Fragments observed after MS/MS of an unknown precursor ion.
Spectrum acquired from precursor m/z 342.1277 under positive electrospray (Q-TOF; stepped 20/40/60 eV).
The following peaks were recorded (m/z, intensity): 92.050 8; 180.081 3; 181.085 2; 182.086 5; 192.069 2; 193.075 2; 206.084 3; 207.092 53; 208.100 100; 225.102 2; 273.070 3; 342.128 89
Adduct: [M+H]+
Formula: C18H19N3O2S
Name: 1-(3-{6-methylimidazo[1,2-a]pyridin-2-yl}benzenesulfonyl)pyrrolidine
Smiles: Cc1ccc2nc(-c3cccc(S(=O)(=O)N4CCCC4)c3)cn2c1
